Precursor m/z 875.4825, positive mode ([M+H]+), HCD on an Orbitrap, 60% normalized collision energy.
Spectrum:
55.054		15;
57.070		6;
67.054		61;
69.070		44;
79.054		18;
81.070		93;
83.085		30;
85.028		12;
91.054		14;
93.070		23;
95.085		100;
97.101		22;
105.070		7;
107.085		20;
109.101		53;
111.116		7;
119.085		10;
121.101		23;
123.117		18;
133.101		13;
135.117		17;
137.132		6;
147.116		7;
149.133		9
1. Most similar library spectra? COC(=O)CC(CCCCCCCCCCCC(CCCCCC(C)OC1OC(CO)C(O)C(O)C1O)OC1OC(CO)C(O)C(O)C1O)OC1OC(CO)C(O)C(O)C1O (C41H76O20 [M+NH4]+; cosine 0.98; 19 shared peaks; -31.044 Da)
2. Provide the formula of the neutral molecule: C40H74O20
3. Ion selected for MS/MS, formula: C40H75O20+
4. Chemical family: Fatty Acyls / Fatty acyl glycosides
5. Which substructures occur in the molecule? carboxylic acid, alcohol, glycoside, long alkyl chain
6. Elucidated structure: O1C(CO)C(O)C(O)C(O)C1OC(C)CCCCCC(CCCCCCCCCCCC(CC(=O)O)OC1OC(CO)C(O)C(O)C1O)OC1OC(CO)C(O)C(O)C1O
